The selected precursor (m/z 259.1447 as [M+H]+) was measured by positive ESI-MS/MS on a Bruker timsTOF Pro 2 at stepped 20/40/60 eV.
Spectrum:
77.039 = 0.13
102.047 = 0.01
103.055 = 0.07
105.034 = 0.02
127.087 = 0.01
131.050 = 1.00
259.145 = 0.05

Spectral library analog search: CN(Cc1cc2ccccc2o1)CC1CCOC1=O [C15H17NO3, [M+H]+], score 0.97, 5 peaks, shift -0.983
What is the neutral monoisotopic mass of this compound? 258.1368
Neutral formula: C15H18N2O2
Which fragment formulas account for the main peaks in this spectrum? 131.050 C9H7O+, 103.055 C8H7+, 77.039 C6H5+
Are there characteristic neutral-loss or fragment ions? 77.039 = phenyl
Does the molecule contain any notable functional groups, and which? amide, tertiary amine, benzene ring, pyrrolidine, furan
What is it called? (3S,4S)-1-[(1-benzofuran-2-yl)methyl]-4-methylpyrrolidine-3-carboxamide
Give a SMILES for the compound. CC1CN(Cc2cc3ccccc3o2)CC1C(N)=O
